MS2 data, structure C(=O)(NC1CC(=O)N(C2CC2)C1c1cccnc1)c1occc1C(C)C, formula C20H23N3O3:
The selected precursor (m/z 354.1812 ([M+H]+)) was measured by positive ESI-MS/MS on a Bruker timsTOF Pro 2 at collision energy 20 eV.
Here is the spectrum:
strong (>30%): 201.1030 354.1821
medium (5-30%): 137.0603 173.1078 297.1240
weak (<5%): 154.0870 255.1137
Ion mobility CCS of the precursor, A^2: 195.2
